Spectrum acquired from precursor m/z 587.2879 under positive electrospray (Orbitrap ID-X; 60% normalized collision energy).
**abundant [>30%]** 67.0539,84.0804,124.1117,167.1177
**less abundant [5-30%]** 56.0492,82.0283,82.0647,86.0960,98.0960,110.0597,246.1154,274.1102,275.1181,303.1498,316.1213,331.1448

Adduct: [M+H]+
Suggest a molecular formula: C33H38N4O6
Write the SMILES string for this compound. C1CCN(C2CCN(C(=O)Oc3ccc4nc5c(c(CC)c4c3)Cn3c-5cc4c(c3=O)COC(=O)C4(O)CC)CC2)CC1
Compound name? irinotecan
